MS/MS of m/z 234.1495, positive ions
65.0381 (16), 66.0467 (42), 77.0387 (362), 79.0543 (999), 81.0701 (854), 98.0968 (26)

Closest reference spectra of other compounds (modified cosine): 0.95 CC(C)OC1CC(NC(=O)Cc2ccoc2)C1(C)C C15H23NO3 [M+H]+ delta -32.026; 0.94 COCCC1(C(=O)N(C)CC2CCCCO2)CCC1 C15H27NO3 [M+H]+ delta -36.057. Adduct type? [M+H-CH3OH]+. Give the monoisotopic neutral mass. 265.1678. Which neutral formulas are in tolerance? C12H24FNO4 (-1.9 ppm), C15H23NO3 (+2.4 ppm), C8H20FN7O2 (+8.2 ppm); 8 CHNOPSFCl formulas within 10 ppm. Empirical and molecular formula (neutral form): C15H23NO3. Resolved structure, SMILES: COC(=O)C1(CNC(=O)C2CC=CCC2)CCCC1. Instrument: Bruker timsTOF Pro 2. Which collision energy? 60 eV. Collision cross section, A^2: 152.7.
